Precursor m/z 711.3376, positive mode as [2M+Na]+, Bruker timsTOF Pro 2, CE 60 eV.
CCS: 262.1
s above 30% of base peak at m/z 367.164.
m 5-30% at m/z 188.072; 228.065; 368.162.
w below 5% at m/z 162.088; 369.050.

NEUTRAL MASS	344.1736
FORMULA	C19H24N2O4
FRAGMENTS	367.164 C19H24N2NaO4+; 228.065 C13H10NO3+; 188.072 C11H10NO2+
SMILES	O=C(O)CCC1CCCCN1C(=O)c1ccc(N2CCCC2=O)cc1
